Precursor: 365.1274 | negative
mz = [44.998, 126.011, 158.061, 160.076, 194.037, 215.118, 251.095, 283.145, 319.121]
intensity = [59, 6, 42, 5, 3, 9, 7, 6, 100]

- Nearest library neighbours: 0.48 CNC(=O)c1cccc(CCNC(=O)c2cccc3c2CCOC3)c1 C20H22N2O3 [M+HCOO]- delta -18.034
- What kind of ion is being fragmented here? [M+HCOO]-
- Composition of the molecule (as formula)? C17H21ClN2O2
- Report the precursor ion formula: C18H22ClN2O4-
- Give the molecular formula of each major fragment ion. 319.121 C17H20ClN2O2-, 283.145 C17H19N2O2-, 251.095 C13H16ClN2O-, 215.118 C13H15N2O-, 158.061 C10H8NO-
- In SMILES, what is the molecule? O=C(NC1CCCCC1)c1cc(NC(=O)C2CC2)ccc1Cl
- Which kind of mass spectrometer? Orbitrap ID-X
- Collision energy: 60% (normalized)
